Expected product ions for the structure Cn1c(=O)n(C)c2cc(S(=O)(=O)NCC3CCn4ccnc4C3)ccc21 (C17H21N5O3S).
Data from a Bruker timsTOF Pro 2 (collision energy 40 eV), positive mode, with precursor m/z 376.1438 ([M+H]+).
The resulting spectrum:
strong (>30%): 161.0715 [C9H9N2O+] 177.0662 376.1432 [C17H22N5O3S+]
medium (5-30%): 121.0763 [C7H9N2+] 225.0323 [C9H9N2O3S+] 209.0381 [C9H9N2O2S+]
weak (<5%): 133.0765 [C8H9N2+] 83.0602 [C4H7N2+] 135.0920 [C8H11N2+] 150.1026 [C8H12N3+]
CCS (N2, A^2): 189.9
